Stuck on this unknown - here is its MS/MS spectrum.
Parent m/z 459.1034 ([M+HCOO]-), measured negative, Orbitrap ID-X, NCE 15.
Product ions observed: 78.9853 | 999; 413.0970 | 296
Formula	C21H19FN2O4S
Smiles	CS(=O)(=O)N(CC(=O)Nc1ccc(Oc2ccccc2)cc1)c1ccccc1F
